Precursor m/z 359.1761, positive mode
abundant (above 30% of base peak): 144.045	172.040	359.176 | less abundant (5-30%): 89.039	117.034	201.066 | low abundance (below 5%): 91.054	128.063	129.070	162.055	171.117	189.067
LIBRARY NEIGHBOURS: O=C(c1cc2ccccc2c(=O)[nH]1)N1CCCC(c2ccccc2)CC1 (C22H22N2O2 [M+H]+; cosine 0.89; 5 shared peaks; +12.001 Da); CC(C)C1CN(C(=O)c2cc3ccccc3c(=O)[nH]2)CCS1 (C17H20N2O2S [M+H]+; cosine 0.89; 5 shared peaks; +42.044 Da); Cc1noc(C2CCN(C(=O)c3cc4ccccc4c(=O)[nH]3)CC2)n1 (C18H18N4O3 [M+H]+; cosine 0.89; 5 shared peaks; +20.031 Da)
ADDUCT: [M+H]+
NEUTRAL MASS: 358.1681
CANDIDATE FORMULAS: C23H22N2O2 (+1.9 ppm), C13H20F2N8O2 (+3.1 ppm), C15H26F4N2OS (-3.8 ppm), C13H26N8S2 (-9.4 ppm); 66 CHNOPSFCl formulas within 10 ppm
FORMULA: C23H22N2O2
PRECURSOR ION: C23H23N2O2+
DIAGNOSTIC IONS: 91.054 = benzyl/tropylium
SMILES: O=C(c1cc2ccccc2c(=O)[nH]1)N1CC(c2ccccc2)C2CCCC21
NAME: 3-{3-phenyl-octahydrocyclopenta[b]pyrrole-1-carbonyl}-1,2-dihydroisoquinolin-1-one
INSTRUMENT: Bruker timsTOF Pro 2
COLLISION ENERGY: 20/40/60 eV combined
CCS: 187.9
